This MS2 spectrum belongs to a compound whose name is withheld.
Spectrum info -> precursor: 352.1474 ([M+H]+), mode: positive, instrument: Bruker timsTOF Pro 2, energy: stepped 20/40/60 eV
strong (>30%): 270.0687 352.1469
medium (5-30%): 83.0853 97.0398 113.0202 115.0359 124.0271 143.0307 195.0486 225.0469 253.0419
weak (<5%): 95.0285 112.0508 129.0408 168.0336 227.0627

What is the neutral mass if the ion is [M+H]+? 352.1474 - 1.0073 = 351.1401 Da.
Mass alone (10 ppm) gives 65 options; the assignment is C17H19F2N3O3, error +1.9 ppm, RDBE 9.
Fragment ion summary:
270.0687 C11H10F2N3O3+, loss of C6H10
253.0419 C11H7F2N2O3+, loss of C6H13N
225.0469 C10H7F2N2O2+, loss of C7H13NO
143.0307 C7H5F2O+, loss of C10H15N3O2
124.0271 C5H4N2O2+, loss of C12H16F2NO
115.0359 C6H5F2+, loss of C11H15N3O3
97.0398 C4H5N2O+, loss of C13H15F2NO2
Rough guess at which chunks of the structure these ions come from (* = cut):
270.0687 *NC(=O)Cc1noc(COc2cc(F)cc(F)c2)n1
253.0419 *C(=O)Cc1noc(COc2cc(F)cc(F)c2)n1
225.0469 *Cc1noc(COc2cc(F)cc(F)c2)n1
143.0307 *COc1cc(F)cc(F)c1
The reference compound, O=C(Cc1noc(COc2cc(F)cc(F)c2)n1)NC1CCCCC1, has the formula C17H19F2N3O3.
